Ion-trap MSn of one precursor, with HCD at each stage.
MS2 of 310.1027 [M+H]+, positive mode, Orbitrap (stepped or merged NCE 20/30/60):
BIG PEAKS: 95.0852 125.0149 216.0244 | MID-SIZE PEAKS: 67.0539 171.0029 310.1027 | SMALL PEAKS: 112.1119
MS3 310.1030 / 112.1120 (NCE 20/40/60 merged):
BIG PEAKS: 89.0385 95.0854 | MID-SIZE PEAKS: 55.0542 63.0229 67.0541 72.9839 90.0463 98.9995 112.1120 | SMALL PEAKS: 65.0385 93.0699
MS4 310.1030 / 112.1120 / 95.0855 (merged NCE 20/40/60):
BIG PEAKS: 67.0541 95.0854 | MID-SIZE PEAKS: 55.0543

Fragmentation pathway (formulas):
C16H21ClNOS+, minus C9H7ClOS gives C7H14N+, minus H3N gives C7H11+
Question: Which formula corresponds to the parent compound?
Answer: C16H20ClNOS
Question: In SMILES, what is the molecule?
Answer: O=C(CSCc1ccccc1Cl)NC1CC2CCC1C2
